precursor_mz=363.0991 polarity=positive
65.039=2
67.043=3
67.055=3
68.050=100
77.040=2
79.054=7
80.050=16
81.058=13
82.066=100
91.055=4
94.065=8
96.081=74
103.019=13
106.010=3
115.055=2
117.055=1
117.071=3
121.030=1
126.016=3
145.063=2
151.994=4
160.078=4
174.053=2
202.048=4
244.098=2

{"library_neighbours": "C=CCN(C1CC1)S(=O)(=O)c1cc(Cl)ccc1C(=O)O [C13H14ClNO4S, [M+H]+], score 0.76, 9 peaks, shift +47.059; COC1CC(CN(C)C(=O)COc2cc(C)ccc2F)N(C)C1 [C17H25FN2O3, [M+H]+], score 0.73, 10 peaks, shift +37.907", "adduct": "[M+H]+", "formula": "C15H17F3N2O3S", "groups": "amide, sulfonamide, benzene ring, trifluoromethyl", "smiles": "C=CCN(C1CC1)S(=O)(=O)c1ccc(C(=O)NCC(F)(F)F)cc1", "instrument": "Bruker timsTOF Pro 2", "collision_energy": "40 eV", "ccs": "180.4"}
